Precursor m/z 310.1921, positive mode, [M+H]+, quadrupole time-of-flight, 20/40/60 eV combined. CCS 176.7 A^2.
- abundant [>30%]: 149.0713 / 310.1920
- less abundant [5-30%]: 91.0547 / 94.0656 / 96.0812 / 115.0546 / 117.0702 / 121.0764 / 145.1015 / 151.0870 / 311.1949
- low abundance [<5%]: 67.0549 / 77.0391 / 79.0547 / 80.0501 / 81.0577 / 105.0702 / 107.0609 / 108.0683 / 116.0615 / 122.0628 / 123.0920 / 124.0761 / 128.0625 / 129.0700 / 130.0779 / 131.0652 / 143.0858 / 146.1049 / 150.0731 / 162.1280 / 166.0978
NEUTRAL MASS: 309.1841
DIAGNOSTIC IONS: 91.0547 = benzyl/tropylium
FORMULA: C19H23N3O
SMILES: CC(C)c1ncncc1C(=O)NCC1(C)Cc2ccccc2C1
NAME: N-[(2-methyl-2,3-dihydro-1H-inden-2-yl)methyl]-4-(propan-2-yl)pyrimidine-5-carboxamide
